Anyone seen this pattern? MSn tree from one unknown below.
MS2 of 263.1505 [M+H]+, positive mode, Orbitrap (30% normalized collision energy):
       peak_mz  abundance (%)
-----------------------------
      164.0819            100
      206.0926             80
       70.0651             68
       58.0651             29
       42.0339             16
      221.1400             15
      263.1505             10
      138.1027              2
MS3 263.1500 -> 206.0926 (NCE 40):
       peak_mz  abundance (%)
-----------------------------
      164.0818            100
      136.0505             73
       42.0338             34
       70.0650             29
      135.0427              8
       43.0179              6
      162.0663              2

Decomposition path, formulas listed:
C13H19N4O2+ -(C3H7N)-> C10H12N3O2+
Predicted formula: C13H18N4O2
Deduced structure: CCN(C(C)=O)c1ccc(NC(=O)NC2CC2)cn1
